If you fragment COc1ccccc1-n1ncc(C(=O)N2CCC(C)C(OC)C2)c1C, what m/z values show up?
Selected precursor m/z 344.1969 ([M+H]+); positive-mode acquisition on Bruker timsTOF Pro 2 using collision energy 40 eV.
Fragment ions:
148.077   38; 172.064   75 <C10H8N2O+>; 183.056   25 <C11H7N2O+>; 200.059   332 <C11H8N2O2+>; 215.082   1000 <C12H11N2O2+>
